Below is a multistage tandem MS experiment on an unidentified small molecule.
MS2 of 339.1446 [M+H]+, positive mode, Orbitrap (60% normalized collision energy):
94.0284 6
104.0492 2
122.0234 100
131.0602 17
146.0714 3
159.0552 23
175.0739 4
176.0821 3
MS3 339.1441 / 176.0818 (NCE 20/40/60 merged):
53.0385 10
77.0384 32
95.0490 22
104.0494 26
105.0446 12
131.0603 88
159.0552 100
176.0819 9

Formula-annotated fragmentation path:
C18H19N4O3+, minus C9H9NO2 gives C9H10N3O+
Question: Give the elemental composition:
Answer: C18H18N4O3
Question: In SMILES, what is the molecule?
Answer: CC(C)Oc1ccc(C(=O)NCc2nccnc2-c2ccco2)cn1
